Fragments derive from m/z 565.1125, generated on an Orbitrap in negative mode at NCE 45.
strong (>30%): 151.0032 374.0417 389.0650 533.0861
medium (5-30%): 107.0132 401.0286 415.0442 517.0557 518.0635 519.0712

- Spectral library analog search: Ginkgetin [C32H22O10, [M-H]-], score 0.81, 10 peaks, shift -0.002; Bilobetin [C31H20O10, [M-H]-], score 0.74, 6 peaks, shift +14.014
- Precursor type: [M-H]-
- Which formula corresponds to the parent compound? C32H22O10
- Major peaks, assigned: 533.0861 C31H17O9-; 518.0635 C30H14O9-; 517.0557 C30H13O9-; 415.0442 C23H11O8-; 151.0032 C7H3O4-
- Which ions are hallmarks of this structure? 151.0032 = flavonoid A-ring RDA ion (1,3A-)
- Assign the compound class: Biflavonoids and polyflavonoids
- Structural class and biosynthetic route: Shikimates and Phenylpropanoids > Flavonoids > Flavones
- Proposed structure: COc1ccc(-c2cc(=O)c3c(O)cc(O)c(-c4cc(-c5cc(=O)c6c(O)cc(O)cc6o5)ccc4OC)c3o2)cc1
- Compound: Isoginkgetin
- Common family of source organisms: Ginkgoaceae
